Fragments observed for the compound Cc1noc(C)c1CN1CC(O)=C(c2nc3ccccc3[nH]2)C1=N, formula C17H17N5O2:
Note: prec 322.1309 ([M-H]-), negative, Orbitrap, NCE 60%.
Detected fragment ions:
Big peaks, over 30%: [186.0662 [C10H8N3O-]	213.0771 [C11H9N4O-]]
Mid-size peaks, 5 to 30%: [82.0166	131.0607 [C8H7N2-]	143.0606 [C9H7N2-]	159.0555 [C9H7N2O-]	168.0557 [C10H6N3-]	171.0555 [C10H7N2O-]	195.0667 [C11H7N4-]]
Small peaks, up to 5%: [41.9980	155.0482 [C9H5N3-]	156.0558 [C9H6N3-]]
